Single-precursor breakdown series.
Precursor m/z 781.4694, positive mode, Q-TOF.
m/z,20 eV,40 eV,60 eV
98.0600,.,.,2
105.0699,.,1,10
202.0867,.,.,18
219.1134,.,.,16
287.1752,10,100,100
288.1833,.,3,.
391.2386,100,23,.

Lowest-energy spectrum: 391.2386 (C25H31N2O2+) on top. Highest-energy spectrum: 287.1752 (C17H23N2O2+) on top.
Question: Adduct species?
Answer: [2M+H]+
Question: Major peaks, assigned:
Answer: 391.2386 C25H31N2O2+, 287.1752 C17H23N2O2+, 219.1134 C12H15N2O2+, 202.0867 C12H12NO2+, 105.0699 C8H9+
Question: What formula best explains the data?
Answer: C25H30N2O2
Question: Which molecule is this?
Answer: N-cyclopentyl-4-[(2-oxopyrrolidin-1-yl)methyl]-N-(1-phenylethyl)benzamide
Question: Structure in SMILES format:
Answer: CC(c1ccccc1)N(C(=O)c1ccc(CN2CCCC2=O)cc1)C1CCCC1
